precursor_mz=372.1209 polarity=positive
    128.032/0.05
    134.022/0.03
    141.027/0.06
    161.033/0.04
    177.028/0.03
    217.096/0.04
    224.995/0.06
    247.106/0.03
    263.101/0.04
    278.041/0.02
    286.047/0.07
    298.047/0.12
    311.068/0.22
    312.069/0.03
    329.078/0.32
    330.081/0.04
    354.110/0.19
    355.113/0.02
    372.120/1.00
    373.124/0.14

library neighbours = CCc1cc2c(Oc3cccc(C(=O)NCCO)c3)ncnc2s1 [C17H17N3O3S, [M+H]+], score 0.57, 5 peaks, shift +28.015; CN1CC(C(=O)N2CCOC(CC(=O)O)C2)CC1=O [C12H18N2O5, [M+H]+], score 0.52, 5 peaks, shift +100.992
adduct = [M+H]+
neutral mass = 371.1127
formula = C13H20F3N3O4S
fragments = 354.110 C13H19F3N3O3S+; 311.068 C11H14F3N2O3S+; 298.047 C9H11F3N3O3S+
rdbe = 4
smiles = CC(C)(CO)CNc1ncc(S(=O)(=O)NCCO)cc1C(F)(F)F
instrument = Bruker timsTOF Pro 2
collision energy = stepped 20/40/60 eV
